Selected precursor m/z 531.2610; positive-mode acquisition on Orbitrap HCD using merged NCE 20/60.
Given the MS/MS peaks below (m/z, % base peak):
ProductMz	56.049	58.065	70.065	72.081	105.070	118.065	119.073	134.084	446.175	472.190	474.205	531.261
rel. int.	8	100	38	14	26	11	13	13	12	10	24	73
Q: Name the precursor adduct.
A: [M+H]+
Q: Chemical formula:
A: C31H30N8O
Q: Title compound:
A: Lck Inhibitor
Q: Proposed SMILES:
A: Cc1cccc(C)c1-n1c(=O)c2cnc(Nc3ccc(N4CCN(C)CC4)cc3)nc2n2c3ccccc3nc12
